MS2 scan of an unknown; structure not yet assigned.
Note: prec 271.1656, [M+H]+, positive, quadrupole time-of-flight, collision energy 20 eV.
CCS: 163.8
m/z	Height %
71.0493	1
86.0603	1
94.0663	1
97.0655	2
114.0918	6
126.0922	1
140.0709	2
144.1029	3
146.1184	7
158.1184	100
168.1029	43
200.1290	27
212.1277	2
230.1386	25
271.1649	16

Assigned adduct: [M+H]+. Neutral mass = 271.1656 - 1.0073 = 270.1583 Da.
Exam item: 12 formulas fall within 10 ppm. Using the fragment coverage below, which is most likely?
C13H22N2O4 +1.4 ppm, 100%
C11H24F2N2OS +2.2 ppm, 28%
C7H23N6O3P +5.2 ppm, 52%
C7H23N6O3P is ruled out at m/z 158.1184, a fragment that C13H22N2O4 explains as C8H16NO2+.
Formula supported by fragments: C13H22N2O4, +1.4 ppm, RDBE 4.
Explaining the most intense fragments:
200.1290 C10H18NO3+, loss of C3H5NO
168.1029 C9H14NO2+, loss of C4H9NO2
158.1184 C8H16NO2+, loss of C5H7NO2
146.1184 C7H16NO2+, loss of C6H7NO2
144.1029 C7H14NO2+, loss of C6H9NO2
114.0918 C6H12NO+, loss of C7H11NO3
Observed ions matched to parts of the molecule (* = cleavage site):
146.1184 *N1CC(OC)CC1COC
144.1029 *N1CC(OC)CC1COC
We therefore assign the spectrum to COCC1CC(OC)CN1C(=O)C1CN(C(C)=O)C1, a compound of formula C13H22N2O4.
The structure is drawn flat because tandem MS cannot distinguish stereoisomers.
